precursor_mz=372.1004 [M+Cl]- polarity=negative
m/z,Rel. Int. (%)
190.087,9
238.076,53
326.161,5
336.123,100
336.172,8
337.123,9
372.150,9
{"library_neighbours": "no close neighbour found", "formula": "C15H20ClN5O2", "precursor_ion": "C15H20Cl2N5O2-", "smiles": "[nH]1nc(CC)c(Cl)c1C(=O)NC1CCCC1Oc1cnn(C)c1", "instrument": "Bruker timsTOF Pro 2", "collision_energy": "20 eV", "ccs": "187.2"}
